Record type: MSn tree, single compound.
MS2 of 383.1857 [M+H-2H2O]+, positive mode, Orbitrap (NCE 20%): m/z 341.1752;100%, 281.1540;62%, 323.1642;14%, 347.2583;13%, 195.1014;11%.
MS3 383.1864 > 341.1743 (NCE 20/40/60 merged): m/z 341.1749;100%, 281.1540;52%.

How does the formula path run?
C23H27O5+ -(C2H2O)-> C21H25O4+
Q: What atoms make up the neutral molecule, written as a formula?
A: C23H30O7
Q: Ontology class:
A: Prenol lipids / Diterpenoids
Q: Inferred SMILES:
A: COC(=O)C1(C)CCC(=O)C2(C)c3c(O)cc(C(C)C)cc3C(O)C(OC(C)=O)C12
